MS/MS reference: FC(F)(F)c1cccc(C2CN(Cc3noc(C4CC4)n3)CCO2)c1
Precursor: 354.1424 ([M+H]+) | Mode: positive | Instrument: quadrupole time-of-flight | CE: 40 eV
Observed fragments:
• 214.0848		100
• 244.0951		86
• 159.0424		18
• 153.0521		10
• 173.0582		10
• 166.0475		8
• 185.0554		7
• 186.0545		7
• 133.0459		7
• 198.0538		4
• 200.0687		4
• 242.0795		4
• 177.0521		4
• 199.0610		3
• 194.0785		3
• 212.0695		2
